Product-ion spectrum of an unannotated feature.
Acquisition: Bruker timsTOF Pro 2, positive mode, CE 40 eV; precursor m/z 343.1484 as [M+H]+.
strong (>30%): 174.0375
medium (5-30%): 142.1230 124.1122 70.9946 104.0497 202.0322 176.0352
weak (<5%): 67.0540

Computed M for [M+H]+: 343.1484 - 1.0073 = 342.1411
Elemental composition C19H22N2O2S (+2.7 ppm, RDBE 10), picked from 66 formulas within 10 ppm.
Main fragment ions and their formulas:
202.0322 C11H8NOS+, loss of C8H15NO
174.0375 C10H8NS+, loss of C9H15NO2
142.1230 C8H16NO+, loss of C11H7NOS
124.1122 C8H14N+, loss of C11H9NO2S
104.0497 C7H6N+, loss of C12H17NO2S
67.0540 C5H7+, loss of C14H16N2O2S
Conclusion: N-cyclopropyl-N-[(3-hydroxycyclobutyl)methyl]-2-(2-phenyl-1,3-thiazol-4-yl)acetamide, C19H22N2O2S, c1ccccc1-c1nc(CC(=O)N(CC2CC(O)C2)C2CC2)cs1.
